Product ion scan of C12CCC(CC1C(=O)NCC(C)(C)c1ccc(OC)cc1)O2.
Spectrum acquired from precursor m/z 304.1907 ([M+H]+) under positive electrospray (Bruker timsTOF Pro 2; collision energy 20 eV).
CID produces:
mz 97.066 y 5
mz 121.066 y 12
mz 124.076 y 4
mz 125.061 y 20
mz 142.087 y 23
mz 163.112 y 100
mz 178.123 y 3
mz 180.139 y 14
mz 196.134 y 43
mz 206.119 y 8
mz 286.181 y 3
mz 304.192 y 97
